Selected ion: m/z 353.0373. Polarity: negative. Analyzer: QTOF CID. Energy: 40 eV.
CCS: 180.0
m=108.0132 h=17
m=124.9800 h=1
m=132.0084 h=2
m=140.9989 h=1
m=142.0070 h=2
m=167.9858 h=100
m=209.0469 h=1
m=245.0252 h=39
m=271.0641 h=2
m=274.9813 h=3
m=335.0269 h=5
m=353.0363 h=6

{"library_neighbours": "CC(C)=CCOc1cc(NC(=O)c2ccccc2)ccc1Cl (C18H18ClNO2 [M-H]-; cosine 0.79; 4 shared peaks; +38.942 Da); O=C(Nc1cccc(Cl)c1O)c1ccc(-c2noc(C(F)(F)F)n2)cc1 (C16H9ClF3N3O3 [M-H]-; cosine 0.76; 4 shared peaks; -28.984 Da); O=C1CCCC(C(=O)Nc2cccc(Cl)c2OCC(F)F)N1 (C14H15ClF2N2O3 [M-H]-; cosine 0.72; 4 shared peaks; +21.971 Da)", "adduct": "[M-H]-", "neutral_mass": "354.0441", "formula": "C15H15ClN2O4S", "fragments": "335.0269 C15H12ClN2O3S-; 167.9858 C7H3ClNO2-; 108.0132 C2H6NO2S-", "smiles": "CCNS(=O)(=O)c1cccc(C(=O)Nc2cccc(Cl)c2O)c1", "name": "N-(3-chloro-2-hydroxyphenyl)-3-(ethylsulfamoyl)benzamide"}
